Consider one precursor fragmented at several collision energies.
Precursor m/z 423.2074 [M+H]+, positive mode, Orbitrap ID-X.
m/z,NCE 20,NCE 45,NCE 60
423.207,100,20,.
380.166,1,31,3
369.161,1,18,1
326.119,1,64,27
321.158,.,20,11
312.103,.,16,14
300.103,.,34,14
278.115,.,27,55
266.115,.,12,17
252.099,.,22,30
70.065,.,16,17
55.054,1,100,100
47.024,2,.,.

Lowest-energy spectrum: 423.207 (C21H27N8S+) on top. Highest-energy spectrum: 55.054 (C4H7+) on top.
{"fragments": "380.166 C19H22N7S+; 369.161 C17H21N8S+; 326.119 C15H16N7S+; 321.158 C16H17N8+; 312.103 C14H14N7S+; 266.115 C13H12N7+; 252.099 C12H10N7+; 70.065 C4H8N+", "formula": "C21H26N8S", "smiles": "CSc1ccccc1Nc1nc(N2CCNCC2)nc2c(NCC3CC3)ncnc12", "name": "KHK-IN-1"}
